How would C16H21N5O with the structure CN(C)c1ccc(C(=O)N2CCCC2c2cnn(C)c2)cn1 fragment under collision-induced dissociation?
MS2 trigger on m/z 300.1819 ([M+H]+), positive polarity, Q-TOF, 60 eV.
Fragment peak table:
> 30 %:
94.0654 [C6H8N+], 121.0762 [C7H9N2+], 122.0840 [C7H10N2+], 149.0713 [C8H9N2O+]
5–30 %:
77.0388, 78.0341 [C5H4N+], 79.0421 [C5H5N+], 80.0498 [C5H6N+], 92.0497 [C6H6N+], 93.0572 [C6H7N+], 106.0531 [C6H6N2+], 107.0604 [C6H7N2+], 119.0604 [C7H7N2+], 133.0757 [C8H9N2+], 135.0552 [C7H7N2O+], 178.0981 [C9H12N3O+]
CCS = 173.9
